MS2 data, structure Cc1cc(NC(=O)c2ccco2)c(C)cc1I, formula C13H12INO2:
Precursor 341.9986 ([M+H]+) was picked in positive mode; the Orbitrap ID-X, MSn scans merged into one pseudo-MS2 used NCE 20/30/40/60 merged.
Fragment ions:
30-100% at m/z 120.0806 168.0807 186.0912 215.0941.
5-30% at m/z 77.0384 95.0125 153.0571 341.9983.
